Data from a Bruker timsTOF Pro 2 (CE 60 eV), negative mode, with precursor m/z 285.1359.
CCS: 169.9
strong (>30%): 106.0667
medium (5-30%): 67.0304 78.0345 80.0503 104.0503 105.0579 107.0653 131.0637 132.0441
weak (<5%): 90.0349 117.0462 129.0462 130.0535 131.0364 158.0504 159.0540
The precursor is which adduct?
[M-H]-
How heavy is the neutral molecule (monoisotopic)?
286.1430
Possible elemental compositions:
C15H18N4O2 (+0.7 ppm), C10H18F4N4O (+5.3 ppm), C8H15FN10O (+6.1 ppm), C13H17F3N4 (+9.2 ppm); 24 CHNOPSFCl formulas within 10 ppm
Elemental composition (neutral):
C15H18N4O2
Groups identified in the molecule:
amide, alcohol, pyrazole
Inferred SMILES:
C1CC1c1cc[nH]c1C(=O)NC1CC(O)C1n1cccn1
What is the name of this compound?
3-cyclopropyl-N-[(1S,2R,3R)-3-hydroxy-2-(1H-pyrazol-1-yl)cyclobutyl]-1H-pyrrole-2-carboxamide
